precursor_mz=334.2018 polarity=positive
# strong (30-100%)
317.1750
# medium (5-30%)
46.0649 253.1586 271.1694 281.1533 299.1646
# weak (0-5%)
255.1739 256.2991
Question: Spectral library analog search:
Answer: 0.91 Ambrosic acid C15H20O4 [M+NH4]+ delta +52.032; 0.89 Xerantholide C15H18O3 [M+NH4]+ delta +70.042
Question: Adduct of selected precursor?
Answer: [M+NH4]+
Question: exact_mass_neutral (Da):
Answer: 316.1675
Question: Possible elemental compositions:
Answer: C19H24O4 (+1.6 ppm), C16H25FO5 (-2.0 ppm), C13H25N4O3P (+4.9 ppm); 15 CHNOPSFCl formulas within 5 ppm
Question: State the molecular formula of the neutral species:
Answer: C19H24O4
Question: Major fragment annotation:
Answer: 317.1750 C19H25O4+; 299.1646 C19H23O3+; 253.1586 C18H21O+
Question: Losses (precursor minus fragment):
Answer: H3N (ammonia from the adduct) to 317.1750
Question: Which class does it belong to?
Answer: Carboxylic acids and derivatives / Dicarboxylic acids and derivatives
Question: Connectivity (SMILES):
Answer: C=CC1(C)C=C2C(=O)OC(=O)C3=C(CCCC3(C)C)C2(O)CC1
Question: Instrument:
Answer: Orbitrap ID-X
Question: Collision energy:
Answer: NCE 15/20 merged
